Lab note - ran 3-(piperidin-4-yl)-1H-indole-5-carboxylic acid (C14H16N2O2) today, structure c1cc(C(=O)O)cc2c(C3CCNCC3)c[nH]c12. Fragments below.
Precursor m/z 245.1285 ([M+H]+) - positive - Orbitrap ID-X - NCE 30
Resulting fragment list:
55.0540 [6] (C4H7+);
56.0493 [17] (C3H6N+);
82.0649 [2] (C5H8N+);
84.0805 [100] (C5H10N+);
150.0547 [3];
227.1179 [13] (C14H15N2O+);
228.1018 [3] (C14H14NO2+);
245.1284 [16] (C14H17N2O2+)
